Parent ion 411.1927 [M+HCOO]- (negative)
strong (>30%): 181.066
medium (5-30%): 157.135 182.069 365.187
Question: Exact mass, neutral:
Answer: 366.1943
Question: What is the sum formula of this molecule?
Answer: C22H26N2O3
Question: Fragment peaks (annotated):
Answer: 365.187 C22H25N2O3-; 181.066 C13H9O-; 157.135 C8H17N2O-
Question: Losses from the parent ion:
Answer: CH2O2 (formic acid from the adduct) to 365.187
Question: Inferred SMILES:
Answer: CCN(CC(=O)NC(C)(C)C)C(=O)C1c2ccccc2Oc2ccccc21
Question: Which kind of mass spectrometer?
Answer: Bruker timsTOF Pro 2
Question: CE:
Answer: 20/40/60 eV combined
Question: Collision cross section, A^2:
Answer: 201.4
